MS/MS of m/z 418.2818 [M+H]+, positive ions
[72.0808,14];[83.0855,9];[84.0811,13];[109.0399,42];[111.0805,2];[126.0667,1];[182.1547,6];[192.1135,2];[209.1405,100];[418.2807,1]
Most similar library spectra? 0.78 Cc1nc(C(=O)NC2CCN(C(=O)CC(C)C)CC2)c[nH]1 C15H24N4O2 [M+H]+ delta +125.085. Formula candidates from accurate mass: C14H37ClFN9O2 (+0.6 ppm), C17H38F3N5OS (-0.9 ppm), C22H35N5O3 (+1.3 ppm), C16H37F2N5O5 (-4.2 ppm), C22H35F4N3 (-5.2 ppm); 30 CHNOPSFCl formulas within 10 ppm. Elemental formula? C22H35N5O3. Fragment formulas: 209.1405 C10H17N4O+; 182.1547 C11H20NO+; 109.0399 C5H5N2O+; 84.0811 C5H10N+; 83.0855 C6H11+; 72.0808 C4H10N+. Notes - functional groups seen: amide, piperidine, pyrazole. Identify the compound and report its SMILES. CC(C)C(NC(=O)C1CCCCC1)C(=O)N1CCC(NC(=O)c2cnn(C)c2)CC1. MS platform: Bruker timsTOF Pro 2. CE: stepped 20/40/60 eV. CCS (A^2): 206.2.
